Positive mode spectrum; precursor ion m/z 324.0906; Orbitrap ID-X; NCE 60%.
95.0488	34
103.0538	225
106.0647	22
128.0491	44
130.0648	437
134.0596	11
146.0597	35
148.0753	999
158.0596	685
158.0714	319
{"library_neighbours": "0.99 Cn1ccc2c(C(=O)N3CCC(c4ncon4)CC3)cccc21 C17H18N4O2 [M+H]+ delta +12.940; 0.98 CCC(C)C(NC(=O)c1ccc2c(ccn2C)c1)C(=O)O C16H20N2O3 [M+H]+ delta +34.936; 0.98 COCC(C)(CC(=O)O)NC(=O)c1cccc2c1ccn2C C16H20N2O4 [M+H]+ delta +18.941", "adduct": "[M+H]+", "neutral_mass": "323.0841", "candidate_formulas": "C13H11F2N5O3 (+1.0 ppm), C10H16Cl2FN7 (+1.5 ppm), C9H16F3NO8 (+1.6 ppm), C16H13N5OS (-2.3 ppm), C10H15ClF5N3O (+2.9 ppm); 30 CHNOPSFCl formulas within 5 ppm", "formula": "C16H13N5OS", "smiles": "s1ccnc1-c1[nH]ncc1NC(=O)c1cccc2c1ccn2C"}
